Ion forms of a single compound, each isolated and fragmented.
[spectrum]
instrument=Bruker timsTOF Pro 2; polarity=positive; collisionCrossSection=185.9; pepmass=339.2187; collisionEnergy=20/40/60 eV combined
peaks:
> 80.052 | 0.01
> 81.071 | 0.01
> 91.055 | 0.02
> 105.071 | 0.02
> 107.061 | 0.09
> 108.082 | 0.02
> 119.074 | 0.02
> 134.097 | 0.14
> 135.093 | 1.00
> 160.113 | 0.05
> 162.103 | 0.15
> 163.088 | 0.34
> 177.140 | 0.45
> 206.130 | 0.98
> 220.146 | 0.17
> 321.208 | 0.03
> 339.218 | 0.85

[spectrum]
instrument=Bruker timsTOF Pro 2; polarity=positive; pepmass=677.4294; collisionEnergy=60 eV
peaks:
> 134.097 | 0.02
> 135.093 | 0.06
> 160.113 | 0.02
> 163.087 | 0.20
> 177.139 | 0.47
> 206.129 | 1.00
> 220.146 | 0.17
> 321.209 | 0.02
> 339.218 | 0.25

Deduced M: 338.2114 from 339.2187 as [M+H]+, 338.2111 from 677.4294 as [2M+H]+.
Formula: C20H26N4O
Fragments: from the [2M+H]+ precursor, 339.218 C20H27N4O+; 220.146 C12H18N3O+; 206.129 C11H16N3O+; 177.139 C11H17N2+; 163.087 C9H11N2O+
Smiles: O=C(Cc1n[nH]c2c1CCCC2)N1CCN(C)CC1c1ccccc1
Name: 1-(4-methyl-2-phenylpiperazin-1-yl)-2-(4,5,6,7-tetrahydro-1H-indazol-3-yl)ethan-1-one
